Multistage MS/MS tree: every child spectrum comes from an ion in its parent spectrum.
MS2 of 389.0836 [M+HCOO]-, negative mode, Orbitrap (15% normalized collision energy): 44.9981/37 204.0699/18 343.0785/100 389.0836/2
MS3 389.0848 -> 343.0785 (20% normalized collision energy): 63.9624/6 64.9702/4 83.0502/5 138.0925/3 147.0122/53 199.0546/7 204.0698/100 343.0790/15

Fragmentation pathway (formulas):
C15H21N2O6S2- -(CH2O2)-> C14H19N2O4S2-
Q: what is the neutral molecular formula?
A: C14H20N2O4S2
Q: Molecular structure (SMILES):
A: O=C(NCc1cccs1)N1CCOC2(CCS(=O)(=O)CC2)C1
